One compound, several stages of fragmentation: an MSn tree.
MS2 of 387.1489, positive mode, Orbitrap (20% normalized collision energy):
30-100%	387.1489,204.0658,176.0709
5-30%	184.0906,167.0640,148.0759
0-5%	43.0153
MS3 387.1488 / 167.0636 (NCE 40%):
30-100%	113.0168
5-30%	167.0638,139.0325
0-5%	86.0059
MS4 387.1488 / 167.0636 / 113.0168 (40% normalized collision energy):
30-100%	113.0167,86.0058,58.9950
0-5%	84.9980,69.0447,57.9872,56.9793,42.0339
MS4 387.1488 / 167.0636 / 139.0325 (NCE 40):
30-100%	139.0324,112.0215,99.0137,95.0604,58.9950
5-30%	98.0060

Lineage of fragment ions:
C19H23N4O3S+, minus C11H12N2O3 gives C8H11N2S+, minus C4H6 gives C4H5N2S+
C19H23N4O3S+, minus C11H12N2O3 gives C8H11N2S+, minus C2H4 gives C6H7N2S+
Ion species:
[M+H]+
Candidate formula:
C19H22N4O3S
SMILES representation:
CC1Oc2ccccc2N(CC(=O)NC2CCN(c3nccs3)CC2)C1=O
